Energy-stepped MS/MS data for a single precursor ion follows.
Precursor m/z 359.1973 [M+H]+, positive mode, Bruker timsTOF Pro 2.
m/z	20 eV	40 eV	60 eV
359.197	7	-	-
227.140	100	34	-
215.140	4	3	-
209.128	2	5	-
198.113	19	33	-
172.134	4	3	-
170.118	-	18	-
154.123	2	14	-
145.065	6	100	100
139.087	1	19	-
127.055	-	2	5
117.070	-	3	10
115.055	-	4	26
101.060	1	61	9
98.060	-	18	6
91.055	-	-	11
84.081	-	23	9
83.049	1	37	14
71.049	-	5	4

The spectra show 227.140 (C11H19N2O3+) as the strongest signal at low energy, with 145.065 (C10H9O+) taking its place at high energy.
- Molecular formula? C20H26N2O4
- SMILES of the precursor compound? C1N(C(=O)NCc2c(C)oc3ccccc23)CC2(CCOC2)OC1(C)C
